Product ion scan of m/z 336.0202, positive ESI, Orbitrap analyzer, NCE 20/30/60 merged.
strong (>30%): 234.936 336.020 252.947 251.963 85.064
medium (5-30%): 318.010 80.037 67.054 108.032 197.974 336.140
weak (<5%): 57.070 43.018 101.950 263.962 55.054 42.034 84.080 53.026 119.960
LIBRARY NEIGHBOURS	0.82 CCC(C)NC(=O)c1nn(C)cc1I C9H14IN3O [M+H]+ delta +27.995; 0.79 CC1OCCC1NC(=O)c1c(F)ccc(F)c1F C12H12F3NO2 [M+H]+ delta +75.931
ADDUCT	[M+H]+
FORMULA	C10H14IN3O2
DIAGNOSTIC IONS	57.070 = butyl cation
NAME	4-iodo-1-methyl-N-(tetrahydro-2-furanylmethyl)-1H-pyrazole-3-carboxamide
SMILES	Cn1cc(I)c(C(=O)NCC2CCCO2)n1
